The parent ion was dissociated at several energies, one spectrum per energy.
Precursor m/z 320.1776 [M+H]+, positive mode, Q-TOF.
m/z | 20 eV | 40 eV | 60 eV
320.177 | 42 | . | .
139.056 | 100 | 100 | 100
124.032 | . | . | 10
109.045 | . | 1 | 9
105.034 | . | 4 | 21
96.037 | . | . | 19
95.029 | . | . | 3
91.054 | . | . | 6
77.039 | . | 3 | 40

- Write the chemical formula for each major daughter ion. 139.056 C8H8FO+; 105.034 C7H5O+; 96.037 C6H5F+; 77.039 C6H5+
- Formula: C17H22FN3O2
- SMILES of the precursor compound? COc1ccc(CN2CCOC(Cn3cc(C)cn3)C2)cc1F
